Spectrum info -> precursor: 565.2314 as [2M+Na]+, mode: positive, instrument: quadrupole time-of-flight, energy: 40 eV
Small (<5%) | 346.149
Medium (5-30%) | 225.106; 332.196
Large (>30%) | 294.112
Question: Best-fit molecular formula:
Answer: C16H17NO3
